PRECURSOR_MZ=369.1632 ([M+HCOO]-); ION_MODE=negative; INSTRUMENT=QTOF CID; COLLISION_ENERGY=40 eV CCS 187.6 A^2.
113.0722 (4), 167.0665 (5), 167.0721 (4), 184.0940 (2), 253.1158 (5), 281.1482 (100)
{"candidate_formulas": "C17H22F2N2O2 (+0.2 ppm), C20H21FN2O (+3.7 ppm), C10H25N6O4P (-7.7 ppm); 31 CHNOPSFCl formulas within 10 ppm", "formula": "C17H22F2N2O2", "fragments": "281.1482 C15H19F2N2O-, 253.1158 C13H15F2N2O-, 167.0665 C10H9F2-", "smiles": "CC(=O)N1CCCC1C(=O)NC(C)CCc1ccc(F)c(F)c1"}
